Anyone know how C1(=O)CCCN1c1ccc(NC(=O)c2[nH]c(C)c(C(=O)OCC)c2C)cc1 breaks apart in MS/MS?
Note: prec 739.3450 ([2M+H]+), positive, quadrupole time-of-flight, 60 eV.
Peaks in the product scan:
**intense [30-100%]** 148.040 [C8H6NO2+] / 324.135 [C18H18N3O3+]
**moderate [5-30%]** 177.103 [C10H13N2O+] / 194.081 [C10H12NO3+]
Collision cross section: 273.4
